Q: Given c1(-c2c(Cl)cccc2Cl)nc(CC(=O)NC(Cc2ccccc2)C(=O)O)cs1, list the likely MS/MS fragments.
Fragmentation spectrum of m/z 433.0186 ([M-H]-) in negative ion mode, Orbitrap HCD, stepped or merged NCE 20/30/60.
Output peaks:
peaks = [(72.0084, 11), (147.0440, 32), (164.0703, 100), (433.0162, 5)]
